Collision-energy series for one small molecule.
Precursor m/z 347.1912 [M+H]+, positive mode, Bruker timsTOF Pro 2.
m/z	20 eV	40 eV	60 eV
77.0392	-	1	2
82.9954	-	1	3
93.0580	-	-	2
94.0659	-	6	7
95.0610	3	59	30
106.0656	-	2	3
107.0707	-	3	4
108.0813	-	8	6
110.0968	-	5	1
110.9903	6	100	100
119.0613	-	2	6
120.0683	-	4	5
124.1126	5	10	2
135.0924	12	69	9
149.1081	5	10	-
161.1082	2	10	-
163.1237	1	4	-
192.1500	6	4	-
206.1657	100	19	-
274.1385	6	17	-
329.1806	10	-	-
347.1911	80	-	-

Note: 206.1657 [C12H20N3+] is the top peak at low CE, replaced by 110.9903 [C5H3OS+] once the energy is high.
fragments	329.1806 C18H25N4S+; 274.1385 C15H20N3S+; 206.1657 C12H20N3+; 161.1082 C10H13N2+; 149.1081 C9H13N2+; 135.0924 C8H11N2+; 110.9903 C5H3OS+; 95.0610 C5H7N2+
formula	C18H26N4OS
smiles	n1(C)cc(C2C(CN(C)C(=O)c3cccs3)CCCN2CC)cn1
